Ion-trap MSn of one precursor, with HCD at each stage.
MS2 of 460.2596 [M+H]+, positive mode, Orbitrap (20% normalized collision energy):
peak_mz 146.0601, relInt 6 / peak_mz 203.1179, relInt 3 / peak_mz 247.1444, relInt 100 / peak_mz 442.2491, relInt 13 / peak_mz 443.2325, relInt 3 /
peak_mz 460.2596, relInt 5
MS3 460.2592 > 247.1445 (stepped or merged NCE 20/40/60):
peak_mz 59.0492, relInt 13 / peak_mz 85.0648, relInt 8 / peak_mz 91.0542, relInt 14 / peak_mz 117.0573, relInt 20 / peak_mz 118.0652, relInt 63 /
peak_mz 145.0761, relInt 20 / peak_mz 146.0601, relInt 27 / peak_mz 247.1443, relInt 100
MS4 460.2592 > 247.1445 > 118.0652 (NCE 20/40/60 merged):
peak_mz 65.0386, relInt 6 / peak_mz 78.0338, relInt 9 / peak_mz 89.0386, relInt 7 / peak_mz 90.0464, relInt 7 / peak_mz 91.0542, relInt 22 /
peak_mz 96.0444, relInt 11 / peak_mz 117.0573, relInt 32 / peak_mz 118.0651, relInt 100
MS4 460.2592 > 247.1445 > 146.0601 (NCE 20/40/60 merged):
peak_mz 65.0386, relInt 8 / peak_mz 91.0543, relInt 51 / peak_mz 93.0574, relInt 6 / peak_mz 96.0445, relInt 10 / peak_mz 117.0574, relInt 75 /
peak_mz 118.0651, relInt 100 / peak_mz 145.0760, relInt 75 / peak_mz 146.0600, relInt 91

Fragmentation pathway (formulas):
C28H34N3O3+ -(C14H15NO)-> C14H19N2O2+ -(C6H11NO2)-> C8H8N+
C28H34N3O3+ -(C14H15NO)-> C14H19N2O2+ -(C5H11NO)-> C9H8NO+
Q: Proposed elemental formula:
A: C28H33N3O3
Q: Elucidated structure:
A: COCc1ccc(-c2ccc(N(CC(N)C(C)OC)C(=O)C3CC3c3ccccn3)cc2)cc1
